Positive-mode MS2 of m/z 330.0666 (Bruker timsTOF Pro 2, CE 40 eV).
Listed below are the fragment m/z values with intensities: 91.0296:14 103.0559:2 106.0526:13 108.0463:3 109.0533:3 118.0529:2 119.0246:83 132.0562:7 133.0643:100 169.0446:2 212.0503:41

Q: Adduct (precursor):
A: [M+H]+
Q: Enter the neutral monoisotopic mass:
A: 329.0583
Q: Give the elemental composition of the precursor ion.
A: C14H12N5O3S+
Q: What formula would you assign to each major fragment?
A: 212.0503 C8H10N3O2S+; 119.0246 C6H3N2O+; 91.0296 C5H3N2+
Q: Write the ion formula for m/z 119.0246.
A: C6H3N2O+
Q: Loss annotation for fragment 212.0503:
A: C6H2N2O
Q: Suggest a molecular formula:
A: C14H11N5O3S
Q: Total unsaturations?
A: 12
Q: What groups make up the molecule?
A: aniline nitrogen, nitrile, sulfonamide, benzene ring
Q: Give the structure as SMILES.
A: CS(=O)(=O)Nc1ccc(-c2noc(-c3cc(C#N)c[nH]3)n2)cc1
